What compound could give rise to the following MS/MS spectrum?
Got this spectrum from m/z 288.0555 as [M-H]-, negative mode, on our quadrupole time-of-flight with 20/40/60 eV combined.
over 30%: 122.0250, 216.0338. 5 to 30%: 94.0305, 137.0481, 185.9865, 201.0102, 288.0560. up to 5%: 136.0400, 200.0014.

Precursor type [M-H]-; M(neutral) = 288.0555 + 1.0073 = 289.0628 Da.
42 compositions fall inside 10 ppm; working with C11H15NO6S (+2.7 ppm; RDBE 5).
Fragments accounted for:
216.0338 C8H10NO4S-, loss of C3H4O2
201.0102 C7H7NO4S-, loss of C4H7O2
So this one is 3-(3,4-dimethoxybenzenesulfonamido)propanoic acid, C11H15NO6S, with SMILES COc1ccc(S(=O)(=O)NCCC(=O)O)cc1OC.
